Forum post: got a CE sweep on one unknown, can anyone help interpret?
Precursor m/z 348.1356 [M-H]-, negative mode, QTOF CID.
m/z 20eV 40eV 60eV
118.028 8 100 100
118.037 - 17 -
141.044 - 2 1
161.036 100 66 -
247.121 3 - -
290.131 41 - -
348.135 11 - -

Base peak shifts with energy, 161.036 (C8H5N2O2-) first, then 118.028 (C7H4NO-) at the top of the ramp.
1. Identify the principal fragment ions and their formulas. 290.131 C18H16N3O-, 161.036 C8H5N2O2-, 118.028 C7H4NO-
2. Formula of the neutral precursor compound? C20H19N3O3
3. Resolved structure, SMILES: O=C(COc1cccc(-c2nnco2)c1)NC(c1ccccc1)C1CC1
